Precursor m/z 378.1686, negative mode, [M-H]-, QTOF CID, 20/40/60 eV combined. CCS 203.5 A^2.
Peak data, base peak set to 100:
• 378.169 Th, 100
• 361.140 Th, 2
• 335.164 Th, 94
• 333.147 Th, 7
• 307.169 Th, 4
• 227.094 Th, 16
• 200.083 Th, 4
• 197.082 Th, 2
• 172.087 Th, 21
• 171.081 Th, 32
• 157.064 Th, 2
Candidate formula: C19H21N7O2. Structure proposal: CCc1nc(-c2ccc(C(=O)N3CCc4c(cnn4C)C3C(N)=O)cc2)n[nH]1. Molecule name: 5-[4-(5-ethyl-1H-1,2,4-triazol-3-yl)benzoyl]-1-methyl-1H,4H,5H,6H,7H-pyrazolo[4,3-c]pyridine-4-carboxamide.
